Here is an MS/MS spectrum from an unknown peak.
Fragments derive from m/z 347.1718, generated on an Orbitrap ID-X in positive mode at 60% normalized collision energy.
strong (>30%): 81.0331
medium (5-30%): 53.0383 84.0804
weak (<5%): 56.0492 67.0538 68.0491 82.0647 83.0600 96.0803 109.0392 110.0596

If [M+H]+ is correct, the neutral compound is 347.1718 - 1.0073 = 346.1645 Da.
Of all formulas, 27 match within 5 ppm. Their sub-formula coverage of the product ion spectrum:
C10H22N10O2S -0.8 ppm, 100%
C17H22N4O4 +1.2 ppm, 100%
C14H23FN4O5 -2.1 ppm, 100%
Rather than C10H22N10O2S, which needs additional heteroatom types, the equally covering C17H22N4O4 is selected (+1.2 ppm, RDBE 9).
Sub-formulas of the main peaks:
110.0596 C6H8NO+, loss of C11H15N3O3
84.0804 C5H10N+, loss of C12H13N3O4; tetrahydropyridinium (piperidine type)
81.0331 C5H5O+, loss of C12H18N4O3
67.0538 C5H7+, loss of C12H16N4O4
53.0383 C4H5+, loss of C13H18N4O4
Fragment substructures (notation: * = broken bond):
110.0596 *C(=O)N1CCCC(*)C1
84.0804 *C1CCCN(*)C1
81.0331 *Cc1ccco1
Identified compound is 3-[(3-CYCLOPROPYL-1,2,4-OXADIAZOL-5-YL)METHOXY]-N-[(FURAN-2-YL)METHYL]PIPERIDINE-1-CARBOXAMIDE; C17H22N4O4; O=C(NCc1ccco1)N1CCCC(OCc2nc(C3CC3)no2)C1
